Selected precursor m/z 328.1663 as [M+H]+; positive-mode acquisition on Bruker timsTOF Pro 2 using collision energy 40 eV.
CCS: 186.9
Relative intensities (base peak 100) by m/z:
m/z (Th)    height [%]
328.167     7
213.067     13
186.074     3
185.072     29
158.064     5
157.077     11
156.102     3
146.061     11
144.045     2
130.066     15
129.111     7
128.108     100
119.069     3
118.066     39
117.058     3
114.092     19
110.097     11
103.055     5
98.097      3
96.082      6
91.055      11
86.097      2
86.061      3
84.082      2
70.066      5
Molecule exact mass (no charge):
327.1583
Give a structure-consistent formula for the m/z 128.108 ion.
C7H14NO+
Neutral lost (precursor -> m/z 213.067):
C6H13NO
Neutral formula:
C18H21N3O3
What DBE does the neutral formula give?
10
Output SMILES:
CC1CN(C(=O)Cn2cncc(-c3ccccc3)c2=O)CC(C)O1
